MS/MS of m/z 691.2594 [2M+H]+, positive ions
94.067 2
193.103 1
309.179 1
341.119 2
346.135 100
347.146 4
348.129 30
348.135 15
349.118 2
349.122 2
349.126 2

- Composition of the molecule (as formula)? C18H20ClN3O2
- Identify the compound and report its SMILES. Cc1nc(C2CC2)oc1C(=O)N1CCNCC1c1cccc(Cl)c1
- Which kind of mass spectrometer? Bruker timsTOF Pro 2
- Collision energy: 20 eV
